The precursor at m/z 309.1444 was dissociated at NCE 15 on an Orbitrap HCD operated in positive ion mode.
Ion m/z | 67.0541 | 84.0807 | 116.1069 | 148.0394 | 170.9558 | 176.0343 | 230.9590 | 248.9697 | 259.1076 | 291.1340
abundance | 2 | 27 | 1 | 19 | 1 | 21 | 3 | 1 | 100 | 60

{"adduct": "[M+H]+", "candidate_formulas": "C15H20N2O5 (-0.3 ppm), C15H26ClFOS (-1.8 ppm), C18H25ClS (+1.9 ppm), C9H21N6O4P (+3.0 ppm), C16H21FN2OS (+4.1 ppm); 15 CHNOPSFCl formulas within 5 ppm", "formula": "C15H20N2O5", "fragments": "291.1340 C15H19N2O4+; 259.1076 C14H15N2O3+; 176.0343 C9H6NO3+; 148.0394 C8H6NO2+; 84.0807 C5H10N+", "smiles": "COCCC(C)(O)CNC(=O)Cn1c(=O)oc2ccccc21"}
